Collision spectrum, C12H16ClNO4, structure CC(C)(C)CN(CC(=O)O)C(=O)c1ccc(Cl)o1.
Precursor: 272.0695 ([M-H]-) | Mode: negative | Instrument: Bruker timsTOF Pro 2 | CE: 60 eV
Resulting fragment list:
91.991: 100
107.038: 85
63.996: 63
134.024: 52 C7H4NO2-
92.999: 41 C5HO2-
120.008: 36 C6H2NO2-
65.004: 28 C4HO-
78.011: 27
Ion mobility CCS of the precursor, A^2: 164.7
